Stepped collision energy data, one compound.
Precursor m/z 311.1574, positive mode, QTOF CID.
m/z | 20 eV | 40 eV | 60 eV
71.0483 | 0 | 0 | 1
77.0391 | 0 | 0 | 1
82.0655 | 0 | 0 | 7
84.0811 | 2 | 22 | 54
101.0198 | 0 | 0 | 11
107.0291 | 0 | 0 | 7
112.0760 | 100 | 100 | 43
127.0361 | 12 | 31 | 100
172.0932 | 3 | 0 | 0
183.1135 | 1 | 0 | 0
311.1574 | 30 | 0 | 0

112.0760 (C6H10NO+) dominates at low energy and 127.0361 (C7H5F2+) at high energy.
1. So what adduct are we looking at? [M+H]+
2. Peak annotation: 127.0361 C7H5F2+, 112.0760 C6H10NO+, 84.0811 C5H10N+
3. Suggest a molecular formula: C16H20F2N2O2
4. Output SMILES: Fc1cc(F)ccc1CN(CC)C(=O)C1CCCC(=O)N1C
